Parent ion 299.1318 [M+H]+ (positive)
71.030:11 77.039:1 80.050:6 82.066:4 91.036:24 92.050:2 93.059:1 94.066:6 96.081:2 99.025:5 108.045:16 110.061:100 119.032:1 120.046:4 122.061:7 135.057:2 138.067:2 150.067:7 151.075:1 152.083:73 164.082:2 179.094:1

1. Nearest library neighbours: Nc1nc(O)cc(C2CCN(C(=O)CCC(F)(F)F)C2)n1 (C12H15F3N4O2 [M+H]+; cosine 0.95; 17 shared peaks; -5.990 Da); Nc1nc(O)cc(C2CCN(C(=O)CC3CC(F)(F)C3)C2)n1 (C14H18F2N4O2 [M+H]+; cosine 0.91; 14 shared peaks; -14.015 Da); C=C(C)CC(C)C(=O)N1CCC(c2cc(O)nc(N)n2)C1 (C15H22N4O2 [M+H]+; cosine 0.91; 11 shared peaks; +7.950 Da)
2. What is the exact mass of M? 298.1241
3. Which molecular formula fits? C13H16F2N4O2
4. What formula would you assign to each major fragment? 99.025 C5H4FO+, 91.036 C4H5F2+, 82.066 C5H8N+, 80.050 C5H6N+, 71.030 C4H4F+
5. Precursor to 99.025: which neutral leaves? C8H13FN4O
6. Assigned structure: Nc1nc(O)cc(C2CCN(C(=O)C3CC(F)(F)C3)C2)n1
7. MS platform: Bruker timsTOF Pro 2
8. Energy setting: 60 eV
9. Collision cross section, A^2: 160.8
